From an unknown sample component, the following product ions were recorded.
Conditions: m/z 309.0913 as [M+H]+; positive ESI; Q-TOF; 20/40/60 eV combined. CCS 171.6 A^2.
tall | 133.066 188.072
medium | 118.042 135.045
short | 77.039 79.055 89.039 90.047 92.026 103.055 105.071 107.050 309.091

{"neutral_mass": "308.0831", "precursor_ion": "C14H17N2O4S+", "fragments": "188.072 C11H10NO2+; 90.047 C7H6+; 77.039 C6H5+", "diagnostic_ions": "77.039 = phenyl", "formula": "C14H16N2O4S", "rdbe": "8", "groups": "methoxy, sulfonamide, benzene ring", "smiles": "COc1ccc(-c2cnc(CN3CCCS3(=O)=O)o2)cc1"}
